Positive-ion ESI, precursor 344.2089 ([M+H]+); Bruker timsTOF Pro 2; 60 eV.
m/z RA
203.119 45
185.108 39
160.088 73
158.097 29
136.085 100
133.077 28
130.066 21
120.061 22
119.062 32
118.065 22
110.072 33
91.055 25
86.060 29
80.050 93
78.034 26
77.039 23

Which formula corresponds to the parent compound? C18H25N5O2. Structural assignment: COC1CC(c2nc(C3CC3)n[nH]2)N(Cc2noc3c2CCCC3)C1.
